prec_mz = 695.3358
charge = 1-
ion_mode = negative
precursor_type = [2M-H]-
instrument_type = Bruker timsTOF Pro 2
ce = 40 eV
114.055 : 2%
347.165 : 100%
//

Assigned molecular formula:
C15H28N2O5S
Interpreted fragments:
347.165 C15H27N2O5S-
What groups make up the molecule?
carboxylic acid, sulfonamide, pyrrolidine
Top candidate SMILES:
CC(C)(C)C1OCCCC1CNS(=O)(=O)N1CCCC1C(=O)O
